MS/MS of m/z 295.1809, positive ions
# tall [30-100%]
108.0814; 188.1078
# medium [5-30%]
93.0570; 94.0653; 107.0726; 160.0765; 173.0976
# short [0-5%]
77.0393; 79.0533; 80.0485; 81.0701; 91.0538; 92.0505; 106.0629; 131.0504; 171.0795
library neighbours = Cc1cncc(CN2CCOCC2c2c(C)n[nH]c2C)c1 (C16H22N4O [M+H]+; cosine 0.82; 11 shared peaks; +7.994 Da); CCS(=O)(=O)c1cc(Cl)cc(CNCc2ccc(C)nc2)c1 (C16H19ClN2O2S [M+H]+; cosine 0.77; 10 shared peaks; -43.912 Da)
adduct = [M+H]+
neutral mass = 294.1732
candidate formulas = C19H22N2O (+1.4 ppm), C13H24F2N2O3 (-6.4 ppm), C15H28ClFO2 (-8.7 ppm), C13H27ClN2O3 (+8.8 ppm); 15 CHNOPSFCl formulas within 10 ppm
formula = C19H22N2O
precursor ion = C19H23N2O+
fragments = 188.1078 C12H14NO+; 173.0976 C12H13O+; 160.0765 C10H10NO+; 131.0504 C9H7O+; 108.0814 C7H10N+; 107.0726 C7H9N+; 94.0653 C6H8N+; 93.0570 C6H7N+
smiles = Cc1cncc(CNC2CC3(CCC3)Oc3ccccc32)c1
instrument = Bruker timsTOF Pro 2
collision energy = 40 eV
ccs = 168.7
